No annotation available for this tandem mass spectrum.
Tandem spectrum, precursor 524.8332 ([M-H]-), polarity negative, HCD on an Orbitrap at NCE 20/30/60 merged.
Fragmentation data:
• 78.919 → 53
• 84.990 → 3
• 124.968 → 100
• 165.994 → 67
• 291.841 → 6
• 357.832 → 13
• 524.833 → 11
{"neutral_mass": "525.8421", "precursor_ion": "C13H5Br2F6N2O2S-", "fragments": "357.832 C8HBr2F3NO2-, 291.841 C7HBr2FNO-, 165.994 C5H3F3NS-, 84.990 CF3O-, 78.919 Br-", "diagnostic_ions": "78.919 = bromide", "formula": "C13H6Br2F6N2O2S", "rdbe": "8", "class": "Azoles / Thiazoles", "groups": "amide; benzene ring; thiazole; trifluoromethyl; aryl bromide", "smiles": "Cc1nc(C(F)(F)F)c(C(=O)Nc2c(Br)cc(OC(F)(F)F)cc2Br)s1", "name": "Thifluzamide"}
